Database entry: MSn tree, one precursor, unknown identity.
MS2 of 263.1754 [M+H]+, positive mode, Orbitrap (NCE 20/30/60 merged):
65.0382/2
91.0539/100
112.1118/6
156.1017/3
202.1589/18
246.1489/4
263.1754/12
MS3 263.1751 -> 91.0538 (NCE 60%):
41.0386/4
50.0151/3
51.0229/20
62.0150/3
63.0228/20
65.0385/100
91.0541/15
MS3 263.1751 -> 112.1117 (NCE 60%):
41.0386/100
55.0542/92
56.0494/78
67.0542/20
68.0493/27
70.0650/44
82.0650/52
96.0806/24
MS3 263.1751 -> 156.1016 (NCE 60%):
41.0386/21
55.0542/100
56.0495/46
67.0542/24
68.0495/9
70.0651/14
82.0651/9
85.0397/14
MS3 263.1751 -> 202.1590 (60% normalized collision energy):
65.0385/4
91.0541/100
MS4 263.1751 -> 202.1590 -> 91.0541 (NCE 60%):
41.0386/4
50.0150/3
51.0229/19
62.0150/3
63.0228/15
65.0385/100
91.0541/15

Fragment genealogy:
C15H23N2O2+ -(C8H16N2O2)-> C7H7+
C15H23N2O2+ -(C8H9NO2)-> C7H14N+
C15H23N2O2+ -(C7H9N)-> C8H14NO2+
C15H23N2O2+ -(CH3NO2)-> C14H20N+ -(C7H13N)-> C7H7+
1. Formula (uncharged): C15H22N2O2
2. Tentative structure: CC1(C)CC(N)CN(C(=O)OCc2ccccc2)C1
3. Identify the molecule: Benzyl (S)-5-amino-3,3-dimethylpiperidine-1-carboxylate
